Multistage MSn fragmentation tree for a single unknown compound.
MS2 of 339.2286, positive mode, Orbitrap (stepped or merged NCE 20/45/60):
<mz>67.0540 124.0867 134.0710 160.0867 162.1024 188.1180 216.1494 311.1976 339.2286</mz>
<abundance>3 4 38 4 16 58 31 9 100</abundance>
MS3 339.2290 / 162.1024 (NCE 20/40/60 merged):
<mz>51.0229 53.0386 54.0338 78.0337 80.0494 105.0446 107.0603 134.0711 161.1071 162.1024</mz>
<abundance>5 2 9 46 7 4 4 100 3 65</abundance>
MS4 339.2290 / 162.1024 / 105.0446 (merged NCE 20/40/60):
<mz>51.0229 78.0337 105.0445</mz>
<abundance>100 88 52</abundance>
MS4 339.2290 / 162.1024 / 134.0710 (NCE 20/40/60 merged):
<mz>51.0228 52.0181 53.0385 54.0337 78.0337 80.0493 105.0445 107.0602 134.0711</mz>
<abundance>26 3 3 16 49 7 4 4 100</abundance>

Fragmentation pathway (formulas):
C19H27N6+, minus C10H15N3 gives C9H12N3+, minus C3H7N gives C6H5N2+
C19H27N6+, minus C10H15N3 gives C9H12N3+, minus C2H4 gives C7H8N3+
ADDUCT	[M+H]+
FORMULA	C19H26N6
NAME	N-[1-(6-cyclobutylpyrimidin-4-yl)piperidin-3-yl]-N,5-dimethylpyrimidin-2-amine
SMILES	Cc1cnc(N(C)C2CCCN(c3cc(C4CCC4)ncn3)C2)nc1
